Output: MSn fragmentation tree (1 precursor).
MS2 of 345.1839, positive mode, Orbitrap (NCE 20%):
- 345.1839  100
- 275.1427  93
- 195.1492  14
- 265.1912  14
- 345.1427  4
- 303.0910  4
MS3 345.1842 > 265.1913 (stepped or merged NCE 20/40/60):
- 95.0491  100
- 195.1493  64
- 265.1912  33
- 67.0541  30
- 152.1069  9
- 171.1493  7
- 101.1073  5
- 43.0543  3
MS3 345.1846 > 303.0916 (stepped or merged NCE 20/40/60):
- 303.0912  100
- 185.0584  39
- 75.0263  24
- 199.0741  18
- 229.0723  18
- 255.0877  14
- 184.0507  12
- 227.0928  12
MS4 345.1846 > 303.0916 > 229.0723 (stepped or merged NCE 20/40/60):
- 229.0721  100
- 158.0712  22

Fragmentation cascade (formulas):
C16H29N2O4S+ -(CH4O2S)-> C15H25N2O2+
C16H29N2O4S+ -(H12NO)-> C16H17NO3S+
{"adduct": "[M+H]+", "formula": "C16H28N2O4S", "smiles": "O=S(C)(=O)C1(C(=O)N2CCCN(C(=O)C(C)C)CC2)CCCC1"}
